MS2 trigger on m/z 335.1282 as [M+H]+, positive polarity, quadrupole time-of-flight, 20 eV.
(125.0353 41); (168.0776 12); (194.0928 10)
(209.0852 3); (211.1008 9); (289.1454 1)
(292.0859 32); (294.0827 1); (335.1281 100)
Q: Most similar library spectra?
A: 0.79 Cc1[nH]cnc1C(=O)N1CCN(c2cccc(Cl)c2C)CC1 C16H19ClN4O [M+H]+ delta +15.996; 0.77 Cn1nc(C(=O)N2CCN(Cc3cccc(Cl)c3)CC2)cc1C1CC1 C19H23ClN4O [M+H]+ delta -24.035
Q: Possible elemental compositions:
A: C8H17F3N6O5 (-1.0 ppm), C18H19FO5 (-2.2 ppm), C16H19ClN4O2 (+3.8 ppm); 76 CHNOPSFCl formulas within 10 ppm
Q: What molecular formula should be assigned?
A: C16H19ClN4O2
Q: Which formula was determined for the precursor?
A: C16H20ClN4O2+
Q: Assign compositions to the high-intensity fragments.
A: 292.0859 C14H15ClN3O2+; 211.1008 C11H16ClN2+; 194.0928 C9H12N3O2+; 168.0776 C7H10N3O2+; 125.0353 C5H5N2O2+
Q: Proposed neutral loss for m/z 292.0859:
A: C2H5N
Q: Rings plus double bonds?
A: 9
Q: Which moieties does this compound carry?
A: amide, aniline nitrogen, benzene ring, piperazine, pyrazole, aryl chloride
Q: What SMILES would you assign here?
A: Cc1c(Cl)cccc1N1CCN(C(=O)c2cc(O)n(C)n2)CC1
